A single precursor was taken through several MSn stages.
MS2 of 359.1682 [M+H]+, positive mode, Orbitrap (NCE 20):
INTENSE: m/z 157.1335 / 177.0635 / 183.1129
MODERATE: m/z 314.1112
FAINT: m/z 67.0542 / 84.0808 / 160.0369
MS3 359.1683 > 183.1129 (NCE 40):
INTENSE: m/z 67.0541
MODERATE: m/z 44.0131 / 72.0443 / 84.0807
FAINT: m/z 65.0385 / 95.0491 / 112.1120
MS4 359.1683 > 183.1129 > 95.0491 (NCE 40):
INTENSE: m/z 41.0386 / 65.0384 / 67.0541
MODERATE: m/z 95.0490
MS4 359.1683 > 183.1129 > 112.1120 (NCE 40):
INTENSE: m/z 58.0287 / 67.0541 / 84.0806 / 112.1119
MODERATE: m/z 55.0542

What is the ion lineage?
C16H22F3N4O2+ -(C7H7F3N2)-> C9H15N2O2+ -(C3H8N2O)-> C6H7O+
C16H22F3N4O2+ -(C7H7F3N2)-> C9H15N2O2+ -(C2HNO2)-> C7H14N+
{"formula": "C16H21F3N4O2", "smiles": "CCNC(=O)C1(CNC(=O)NCc2cnccc2C(F)(F)F)CCC1"}
